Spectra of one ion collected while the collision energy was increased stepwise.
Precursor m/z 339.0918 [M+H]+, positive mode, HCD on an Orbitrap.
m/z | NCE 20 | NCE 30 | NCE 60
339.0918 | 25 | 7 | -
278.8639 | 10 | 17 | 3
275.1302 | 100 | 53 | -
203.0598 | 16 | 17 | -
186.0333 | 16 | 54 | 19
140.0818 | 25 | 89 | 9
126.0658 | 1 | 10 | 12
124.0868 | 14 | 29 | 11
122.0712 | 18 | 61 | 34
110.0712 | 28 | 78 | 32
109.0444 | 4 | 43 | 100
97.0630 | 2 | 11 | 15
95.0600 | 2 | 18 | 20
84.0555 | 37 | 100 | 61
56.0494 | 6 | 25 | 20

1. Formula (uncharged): C14H15FN4O3S
2. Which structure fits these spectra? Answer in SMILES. n1ncn(C)c1S(=O)(=O)C1CN(C(=O)Cc2ccc(F)cc2)C1
